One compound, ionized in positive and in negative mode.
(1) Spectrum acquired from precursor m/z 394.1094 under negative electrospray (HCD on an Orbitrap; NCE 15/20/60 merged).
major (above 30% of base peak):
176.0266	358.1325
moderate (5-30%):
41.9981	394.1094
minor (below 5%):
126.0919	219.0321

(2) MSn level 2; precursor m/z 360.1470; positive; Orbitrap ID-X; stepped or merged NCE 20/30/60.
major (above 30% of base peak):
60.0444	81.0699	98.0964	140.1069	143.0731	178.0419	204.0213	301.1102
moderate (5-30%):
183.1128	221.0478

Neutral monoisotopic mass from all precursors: 359.1400 from 394.1094 as [M+Cl]-, 359.1397 from 360.1470 as [M+H]+.
Anyone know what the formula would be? C19H22ClN3O2. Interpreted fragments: from the [M+H]+ precursor, 301.1102 C17H18ClN2O+, 178.0419 C10H9ClN+, 140.1069 C8H14NO+, 81.0699 C6H9+, 60.0444 C2H6NO+. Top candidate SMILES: CC(=O)NC1CCC(NC(=O)c2cc(-c3ccc(Cl)cc3)c[nH]2)CC1.
